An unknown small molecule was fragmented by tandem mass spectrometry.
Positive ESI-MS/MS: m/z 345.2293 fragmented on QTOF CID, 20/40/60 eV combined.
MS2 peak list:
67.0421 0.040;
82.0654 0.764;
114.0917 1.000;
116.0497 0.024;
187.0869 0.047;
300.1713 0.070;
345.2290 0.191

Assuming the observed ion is [M+H]+, M is 345.2293 - 1.0073 = 344.2220 Da.
10 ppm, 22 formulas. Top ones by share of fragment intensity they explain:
C16H29FN4O3 -1.0 ppm, 93%
C19H28N4O2 +2.3 ppm, 100%
C17H33N2O3P -2.5 ppm, 93%
C18H33ClN2O2 -3.0 ppm, 93%
C12H25FN10O +6.8 ppm, 93%
Top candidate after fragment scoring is C19H28N4O2 at +2.3 ppm with RDBE 8.
Fragment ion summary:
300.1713 C17H22N3O2+, loss of dimethylamine or ethylamine (C2H7N)
187.0869 C11H11N2O+, loss of C8H18N2O
114.0917 C6H12NO+, loss of C13H17N3O
82.0654 C5H8N+, loss of C14H21N3O2
67.0421 C4H5N+, loss of C15H24N3O2
Substructures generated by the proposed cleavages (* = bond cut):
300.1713 *CCN(Cc1cccc(C#N)c1)C(=O)C1CC(OC)CN1C
187.0869 *CCN(Cc1cccc(C#N)c1)C(*)=O
114.0917 *C1CC(OC)CN1C
82.0654 *C1CC(*)N(C)C1
Formula C19H28N4O2 - structure COC1CC(C(=O)N(CCN(C)C)Cc2cccc(C#N)c2)N(C)C1.
